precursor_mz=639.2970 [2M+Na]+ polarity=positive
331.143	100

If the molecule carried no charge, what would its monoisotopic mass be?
308.1536
MolecularFormula:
C16H21FN2O3
Assign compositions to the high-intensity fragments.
331.143 C16H21FN2NaO3+
Determine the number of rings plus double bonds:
7
Instrument:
Bruker timsTOF Pro 2
Which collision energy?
40 eV
CCS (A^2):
242.9
